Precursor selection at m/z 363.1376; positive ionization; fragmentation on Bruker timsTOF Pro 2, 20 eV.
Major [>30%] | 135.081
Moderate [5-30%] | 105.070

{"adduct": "[M+H]+", "neutral_mass": "362.1300", "candidate_formulas": "C18H22N2O4S (+0.8 ppm), C12H23N6O3PS (+3.7 ppm), C16H19FN6OS (-6.0 ppm), C16H25ClFN2O2P (-6.3 ppm), C13H20F2N6O2S (-9.2 ppm); 103 CHNOPSFCl formulas within 10 ppm", "formula": "C18H22N2O4S", "rdbe": "9", "smiles": "COc1ccc(C)cc1CN(C)C(=O)c1ccccc1NS(C)(=O)=O"}
